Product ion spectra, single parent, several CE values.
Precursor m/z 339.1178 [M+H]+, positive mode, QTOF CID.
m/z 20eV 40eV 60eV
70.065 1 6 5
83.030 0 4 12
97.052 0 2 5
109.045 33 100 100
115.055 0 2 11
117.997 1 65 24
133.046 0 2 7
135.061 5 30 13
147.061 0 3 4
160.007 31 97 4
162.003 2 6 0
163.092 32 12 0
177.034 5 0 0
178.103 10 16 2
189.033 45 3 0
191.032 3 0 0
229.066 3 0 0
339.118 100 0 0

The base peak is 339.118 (C16H20FN2O3S+) when the collision energy is low and 109.045 (C7H6F+) when it is high.
Question: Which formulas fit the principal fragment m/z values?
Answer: 178.103 C11H13FN+; 163.092 C11H12F+; 160.007 C5H6NO3S+; 135.061 C9H8F+; 109.045 C7H6F+
Question: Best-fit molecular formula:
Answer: C16H19FN2O3S
Question: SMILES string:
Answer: Cc1noc(C)c1S(=O)(=O)N1CCCC1Cc1ccc(F)cc1
Question: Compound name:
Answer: 4-({2-[(4-fluorophenyl)methyl]pyrrolidin-1-yl}sulfonyl)-3,5-dimethyl-1,2-oxazole
